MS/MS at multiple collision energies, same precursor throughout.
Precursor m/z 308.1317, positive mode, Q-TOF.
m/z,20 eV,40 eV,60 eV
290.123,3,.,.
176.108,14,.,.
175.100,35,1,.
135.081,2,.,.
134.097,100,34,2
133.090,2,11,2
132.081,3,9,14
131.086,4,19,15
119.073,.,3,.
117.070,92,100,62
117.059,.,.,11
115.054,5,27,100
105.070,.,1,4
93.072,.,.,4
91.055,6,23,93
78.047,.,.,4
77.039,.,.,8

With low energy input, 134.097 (C9H12N+) is the prominent product ion; with high energy input, 115.054 (C9H7+) is.
{"adduct": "[M+H]+", "fragments": "176.108 C11H14NO+, 175.100 C11H13NO+, 134.097 C9H12N+, 133.090 C9H11N+, 132.081 C9H10N+, 117.070 C9H9+, 115.054 C9H7+, 91.055 C7H7+", "formula": "C16H21NO3S", "smiles": "O=C(CS(=O)(=O)C1CCCC1)NC1CC1c1ccccc1"}
